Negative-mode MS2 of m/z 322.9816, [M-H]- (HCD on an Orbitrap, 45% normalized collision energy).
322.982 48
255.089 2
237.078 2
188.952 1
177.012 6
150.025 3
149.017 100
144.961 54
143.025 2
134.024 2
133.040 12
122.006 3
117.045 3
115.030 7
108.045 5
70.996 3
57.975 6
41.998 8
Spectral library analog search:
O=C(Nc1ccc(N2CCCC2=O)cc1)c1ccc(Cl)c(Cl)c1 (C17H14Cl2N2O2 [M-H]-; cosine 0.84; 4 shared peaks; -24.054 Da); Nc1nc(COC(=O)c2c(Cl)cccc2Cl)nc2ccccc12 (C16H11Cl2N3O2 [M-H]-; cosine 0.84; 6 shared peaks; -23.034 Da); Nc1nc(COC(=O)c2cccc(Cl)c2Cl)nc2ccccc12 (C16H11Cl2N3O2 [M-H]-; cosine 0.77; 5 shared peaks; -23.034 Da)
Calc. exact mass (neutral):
323.9891
Formula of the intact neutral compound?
C14H10Cl2N2OS
Translate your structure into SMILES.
Cc1sc(NC(=O)c2ccc(Cl)cc2Cl)c(C#N)c1C
